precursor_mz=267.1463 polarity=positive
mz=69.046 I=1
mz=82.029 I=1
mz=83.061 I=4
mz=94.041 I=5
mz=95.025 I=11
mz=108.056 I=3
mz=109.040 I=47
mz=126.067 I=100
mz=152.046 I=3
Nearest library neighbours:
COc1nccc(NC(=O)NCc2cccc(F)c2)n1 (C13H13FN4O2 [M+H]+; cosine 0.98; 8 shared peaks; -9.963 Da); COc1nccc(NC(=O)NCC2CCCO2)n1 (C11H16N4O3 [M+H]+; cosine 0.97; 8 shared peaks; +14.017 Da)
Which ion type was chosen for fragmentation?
[M+H]+
Which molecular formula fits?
C12H18N4O3
What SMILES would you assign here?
COc1nccc(NC(=O)NCC2CCOCC2)n1
MS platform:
Bruker timsTOF Pro 2
Energy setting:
40 eV
